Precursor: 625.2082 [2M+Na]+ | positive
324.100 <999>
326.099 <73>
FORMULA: C12H19N3O4S
INSTRUMENT: Bruker timsTOF Pro 2
COLLISION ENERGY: 20 eV
CCS: 233.5
